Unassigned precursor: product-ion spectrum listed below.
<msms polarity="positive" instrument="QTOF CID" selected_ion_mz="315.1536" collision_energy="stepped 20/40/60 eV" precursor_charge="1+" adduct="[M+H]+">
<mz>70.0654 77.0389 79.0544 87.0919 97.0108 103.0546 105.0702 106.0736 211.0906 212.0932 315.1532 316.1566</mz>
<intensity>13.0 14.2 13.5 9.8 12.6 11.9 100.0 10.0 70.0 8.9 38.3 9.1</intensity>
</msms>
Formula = C18H22N2OS
Smiles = CC(c1ccccc1)N1CCC(NC(=O)Cc2cccs2)C1
